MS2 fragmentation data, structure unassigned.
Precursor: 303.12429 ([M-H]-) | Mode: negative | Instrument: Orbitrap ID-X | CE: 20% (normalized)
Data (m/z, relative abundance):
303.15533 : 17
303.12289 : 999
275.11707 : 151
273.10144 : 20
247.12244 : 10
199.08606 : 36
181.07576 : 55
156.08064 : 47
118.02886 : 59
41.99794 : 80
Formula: C18H16N4O
Smiles: c12ccc(C)cc1cc(C(=O)NN=Cc1cccnc1)c(C)n2
